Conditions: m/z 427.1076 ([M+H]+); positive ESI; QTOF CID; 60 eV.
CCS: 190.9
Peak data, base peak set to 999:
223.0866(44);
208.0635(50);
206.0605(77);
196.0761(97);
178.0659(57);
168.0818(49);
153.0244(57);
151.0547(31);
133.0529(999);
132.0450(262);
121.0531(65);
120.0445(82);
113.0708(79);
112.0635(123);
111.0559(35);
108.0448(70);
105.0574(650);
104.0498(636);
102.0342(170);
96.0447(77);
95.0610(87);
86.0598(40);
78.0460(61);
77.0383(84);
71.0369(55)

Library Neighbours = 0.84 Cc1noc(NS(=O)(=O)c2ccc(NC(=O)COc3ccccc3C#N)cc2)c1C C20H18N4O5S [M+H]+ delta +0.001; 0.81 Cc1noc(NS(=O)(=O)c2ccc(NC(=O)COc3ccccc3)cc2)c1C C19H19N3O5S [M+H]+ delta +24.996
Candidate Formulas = C20H18N4O5S (+1.3 ppm), C19H20ClF5O3 (-4.2 ppm), C12H14F4N8O5 (-4.7 ppm); 276 CHNOPSFCl formulas within 10 ppm
Formula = C20H18N4O5S
Fragments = 196.0761 C13H10NO+; 132.0450 C8H6NO+; 112.0635 C5H8N2O+; 105.0574 C7H7N+; 104.0498 C7H6N+; 102.0342 C7H4N+; 95.0610 C5H7N2+; 77.0383 C6H5+
Rdbe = 14
Smiles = Cc1noc(NS(=O)(=O)c2ccc(NC(=O)COc3ccc(C#N)cc3)cc2)c1C
